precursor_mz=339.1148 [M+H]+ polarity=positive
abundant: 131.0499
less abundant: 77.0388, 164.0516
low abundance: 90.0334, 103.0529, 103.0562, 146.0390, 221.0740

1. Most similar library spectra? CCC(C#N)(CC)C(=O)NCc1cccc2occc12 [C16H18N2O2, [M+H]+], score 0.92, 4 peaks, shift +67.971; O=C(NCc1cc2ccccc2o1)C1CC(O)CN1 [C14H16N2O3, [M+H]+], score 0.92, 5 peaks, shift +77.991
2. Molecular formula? C19H15FN2O3
3. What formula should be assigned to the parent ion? C19H16FN2O3+
4. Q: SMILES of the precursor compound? O=C1CC(C(=O)NCc2cc3ccccc3o2)c2ccc(F)cc2N1
5. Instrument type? Bruker timsTOF Pro 2
6. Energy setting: 20/40/60 eV combined
7. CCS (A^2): 177.2
